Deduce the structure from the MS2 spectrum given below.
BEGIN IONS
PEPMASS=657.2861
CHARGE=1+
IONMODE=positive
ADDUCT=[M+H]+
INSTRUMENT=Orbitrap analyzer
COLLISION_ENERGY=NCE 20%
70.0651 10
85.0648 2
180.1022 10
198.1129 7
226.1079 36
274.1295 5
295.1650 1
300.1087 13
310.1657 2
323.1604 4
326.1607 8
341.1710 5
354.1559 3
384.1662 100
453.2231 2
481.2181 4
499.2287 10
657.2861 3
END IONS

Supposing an [M+H]+ ion, M works out to 657.2861 - 1.0073 = 656.2788 Da.
Of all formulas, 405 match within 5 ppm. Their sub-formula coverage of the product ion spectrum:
C30H43F2N4O8P +0.3 ppm, 100%
C24H45FN8O8S2 +0.4 ppm, 100%
C30H44N2O14 -0.7 ppm, 100%
Coverage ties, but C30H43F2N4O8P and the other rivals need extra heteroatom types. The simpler C30H44N2O14 is right (-0.7 ppm; RDBE 10).
Here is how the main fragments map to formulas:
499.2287 C23H35N2O10+, loss of C7H10O4
384.1662 C18H26NO8+, loss of C12H19NO6
326.1607 C16H24NO6+, loss of C14H21NO8
300.1087 C13H18NO7+, loss of C17H27NO7
226.1079 C11H16NO4+, loss of C19H29NO10
180.1022 C10H14NO2+, loss of C20H31NO12
70.0651 C4H8N+, loss of C26H37NO14; pyrrolinium (proline/pyrrolidine immonium)
Here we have amyloid P-IN-1, C30H44N2O14, whose SMILES is O=C(OCOC(=O)C1CCCN1C(=O)CCCCC(=O)N1CCCC1C(=O)OCOC(=O)OC1CCOCC1)OC1CCOCC1.
